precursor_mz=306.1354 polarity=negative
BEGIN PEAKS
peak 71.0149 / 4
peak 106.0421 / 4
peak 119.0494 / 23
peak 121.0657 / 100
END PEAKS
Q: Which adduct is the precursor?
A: [M-H]-
Q: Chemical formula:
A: C16H21NO5
Q: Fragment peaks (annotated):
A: 121.0657 C8H9O-, 119.0494 C8H7O-, 106.0421 C7H6O-, 71.0149 C3H3O2-
Q: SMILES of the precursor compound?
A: Cc1ccc(OCCC(=O)N2CCOCC2C(=O)O)cc1C
Q: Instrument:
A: Bruker timsTOF Pro 2
Q: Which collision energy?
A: 60 eV
Q: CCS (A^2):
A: 173.3
